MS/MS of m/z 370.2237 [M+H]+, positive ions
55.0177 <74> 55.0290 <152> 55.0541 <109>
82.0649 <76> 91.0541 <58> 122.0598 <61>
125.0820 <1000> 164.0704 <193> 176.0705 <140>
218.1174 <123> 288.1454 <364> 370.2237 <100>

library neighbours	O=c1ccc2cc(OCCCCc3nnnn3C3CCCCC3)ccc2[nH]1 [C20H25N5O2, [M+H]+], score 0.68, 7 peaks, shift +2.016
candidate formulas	C20H27N5O2 (-0.1 ppm), C16H32FNO7 (+0.4 ppm), C12H31N7O4S (+1.6 ppm), C17H36FNO2S2 (-2.0 ppm), C15H28ClN9 (+2.2 ppm); 16 CHNOPSFCl formulas within 5 ppm
formula	C20H27N5O2
fragments	288.1454 C14H18N5O2+; 218.1174 C13H16NO2+; 176.0705 C10H10NO2+; 164.0704 C9H10NO2+; 125.0820 C5H9N4+
diagnostic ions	91.0541 = benzyl/tropylium
class	Quinolines and derivatives / Quinolones and derivatives
smiles	O=C1CCc2cc(OCCCCc3nnnn3C3CCCCC3)ccc2N1
name	cilostazol
instrument	Orbitrap ID-X, MSn scans merged into one pseudo-MS2
collision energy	NCE 20/30/40/60 merged
